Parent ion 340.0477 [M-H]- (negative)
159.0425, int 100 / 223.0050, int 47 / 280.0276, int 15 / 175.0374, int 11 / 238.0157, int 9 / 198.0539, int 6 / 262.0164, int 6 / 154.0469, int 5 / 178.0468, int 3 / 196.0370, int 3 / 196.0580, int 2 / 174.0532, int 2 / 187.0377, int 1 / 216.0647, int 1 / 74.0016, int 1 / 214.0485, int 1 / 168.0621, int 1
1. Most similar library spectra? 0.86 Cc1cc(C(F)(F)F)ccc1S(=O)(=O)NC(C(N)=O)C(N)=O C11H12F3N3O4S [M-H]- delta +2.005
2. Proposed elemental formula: C12H14F3NO5S
3. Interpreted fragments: 280.0276 C12H10NO5S-; 159.0425 C8H6F3-
4. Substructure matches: ester; alcohol; methoxy; sulfonamide; benzene ring; trifluoromethyl
5. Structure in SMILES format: COC(=O)C(O)CNS(=O)(=O)c1ccc(C(F)(F)F)cc1C
6. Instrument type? Bruker timsTOF Pro 2
7. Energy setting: 40 eV
8. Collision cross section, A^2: 168.4
